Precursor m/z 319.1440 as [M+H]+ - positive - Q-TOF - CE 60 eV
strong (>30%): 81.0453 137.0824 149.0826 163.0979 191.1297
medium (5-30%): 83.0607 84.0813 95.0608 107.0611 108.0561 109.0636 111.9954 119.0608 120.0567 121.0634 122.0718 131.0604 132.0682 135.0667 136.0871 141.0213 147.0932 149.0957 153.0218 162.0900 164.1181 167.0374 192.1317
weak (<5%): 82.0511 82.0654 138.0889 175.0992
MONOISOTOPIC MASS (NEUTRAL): 318.1360. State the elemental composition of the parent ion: C15H20ClN6+. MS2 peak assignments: 191.1297 C10H15N4+; 163.0979 C8H11N4+; 149.0826 C7H9N4+; 137.0824 C6H9N4+; 81.0453 C4H5N2+. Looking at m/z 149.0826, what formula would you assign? C7H9N4+. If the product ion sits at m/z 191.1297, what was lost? C5H5ClN2. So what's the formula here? C15H19ClN6. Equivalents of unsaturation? 9. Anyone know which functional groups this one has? pyridine, pyrrolidine, pyrimidine, aryl chloride. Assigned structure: CNc1cc(N2CCCC2CNc2ccc(Cl)cn2)ncn1.
